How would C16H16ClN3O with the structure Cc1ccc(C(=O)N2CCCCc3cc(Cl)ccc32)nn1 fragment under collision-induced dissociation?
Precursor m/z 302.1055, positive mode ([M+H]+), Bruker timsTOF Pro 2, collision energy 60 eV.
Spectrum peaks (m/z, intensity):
65.0387 47
66.0338 32 C4H4N+
93.0452 100 C5H5N2+
102.0343 36 C7H4N+
117.0576 61 C8H7N+
130.0658 56 C9H8N+
131.0731 50 C9H9N+
138.0114 29 C7H5ClN+
144.0813 37 C10H10N+
145.0886 43 C10H11N+
152.0266 73 C8H7ClN+
153.0338 37 C11H5O+
166.0057 63 C8H5ClNO+
166.0422 35 C9H9ClN+
180.0577 60 C10H11ClN+
Collision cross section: 168.7
